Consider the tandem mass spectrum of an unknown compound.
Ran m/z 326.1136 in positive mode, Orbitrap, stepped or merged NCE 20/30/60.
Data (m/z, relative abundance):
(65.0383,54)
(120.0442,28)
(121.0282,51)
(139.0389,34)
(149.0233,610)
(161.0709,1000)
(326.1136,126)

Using [M+H]+, the arithmetic 326.1136 - 1.0073 gives 325.1063 Da for M.
Against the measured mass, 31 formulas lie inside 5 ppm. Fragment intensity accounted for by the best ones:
C17H15N3O4 +0.2 ppm, 100%
C12H16ClN7O2 +2.8 ppm, 100%
C14H16FN3O5 -3.3 ppm, 100%
Parsimony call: C17H15N3O4 (+0.2 ppm, RDBE 12) beats C12H16ClN7O2, which covers the fragments equally but needs more heteroatom kinds.
Consistent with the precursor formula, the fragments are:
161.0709 C9H9N2O+, loss of C8H7NO3
149.0233 C8H5O3+, loss of C9H11N3O
121.0282 C7H5O2+, loss of C10H11N3O2
65.0383 C5H5+, loss of C12H11N3O4
Here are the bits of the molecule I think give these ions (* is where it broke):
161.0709 *Cc1cc(-c2ccco2)n(C)n1
149.0233 *C(=O)c1ccc2c(c1)OCO2
121.0282 *c1ccc2c(c1)OCO2
ID: Cn1nc(CNC(=O)c2ccc3c(c2)OCO3)cc1-c1ccco1  FORMULA: C17H15N3O4
